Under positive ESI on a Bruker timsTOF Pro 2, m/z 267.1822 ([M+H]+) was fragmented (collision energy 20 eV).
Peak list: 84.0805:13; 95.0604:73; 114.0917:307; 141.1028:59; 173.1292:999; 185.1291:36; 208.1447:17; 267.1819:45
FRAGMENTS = 185.1291 C9H17N2O2+, 173.1292 C8H17N2O2+, 141.1028 C7H13N2O+, 114.0917 C6H12NO+, 95.0604 C5H7N2+
FORMULA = C13H22N4O2
RDBE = 5
GROUPS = amide; methoxy; tertiary amine; pyrrolidine; imidazole
SMILES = CNC(=O)C1(COC)CCCN1Cc1nc(C)c[nH]1
